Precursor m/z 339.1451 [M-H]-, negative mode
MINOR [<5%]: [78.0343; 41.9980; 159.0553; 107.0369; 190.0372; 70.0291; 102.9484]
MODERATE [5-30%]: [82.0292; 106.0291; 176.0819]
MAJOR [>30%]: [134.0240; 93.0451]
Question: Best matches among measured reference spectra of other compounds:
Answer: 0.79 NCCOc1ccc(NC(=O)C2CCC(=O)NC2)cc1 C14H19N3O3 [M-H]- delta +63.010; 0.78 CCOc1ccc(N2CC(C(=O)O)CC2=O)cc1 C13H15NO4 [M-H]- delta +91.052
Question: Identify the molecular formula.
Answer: C18H20N4O3
Question: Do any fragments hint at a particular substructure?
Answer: 41.9980 = cyanate
Question: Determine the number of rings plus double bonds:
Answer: 11
Question: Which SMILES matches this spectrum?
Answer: CCOc1ccc(NC(=O)N2CCN(c3cccnc3)C(=O)C2)cc1
Question: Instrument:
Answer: Orbitrap ID-X
Question: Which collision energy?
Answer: NCE 60%
